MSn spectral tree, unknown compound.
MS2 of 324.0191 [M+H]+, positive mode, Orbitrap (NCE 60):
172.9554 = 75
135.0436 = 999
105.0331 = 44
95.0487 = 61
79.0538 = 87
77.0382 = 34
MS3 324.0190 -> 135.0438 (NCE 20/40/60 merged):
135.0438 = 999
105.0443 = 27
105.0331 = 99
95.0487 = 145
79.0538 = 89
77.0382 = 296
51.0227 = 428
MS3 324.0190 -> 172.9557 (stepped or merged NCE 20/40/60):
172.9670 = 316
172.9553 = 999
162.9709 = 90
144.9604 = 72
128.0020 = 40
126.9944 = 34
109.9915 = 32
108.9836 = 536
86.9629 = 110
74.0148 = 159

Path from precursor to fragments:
C15H12Cl2NO3+ -(C7H5Cl2NO)-> C8H7O2+
C15H12Cl2NO3+ -(C8H9NO2)-> C7H3Cl2O+
FORMULA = C15H11Cl2NO3
NAME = Alda-1
SMILES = c1c(CNC(=O)c2c(Cl)cccc2Cl)ccc2c1OCO2
